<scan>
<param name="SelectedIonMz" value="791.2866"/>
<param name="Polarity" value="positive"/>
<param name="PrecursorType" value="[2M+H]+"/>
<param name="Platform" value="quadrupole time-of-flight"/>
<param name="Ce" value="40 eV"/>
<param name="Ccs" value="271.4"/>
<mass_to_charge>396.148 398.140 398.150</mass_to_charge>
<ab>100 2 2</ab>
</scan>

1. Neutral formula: C22H22ClN3O2
2. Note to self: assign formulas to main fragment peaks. 396.148 C22H23ClN3O2+
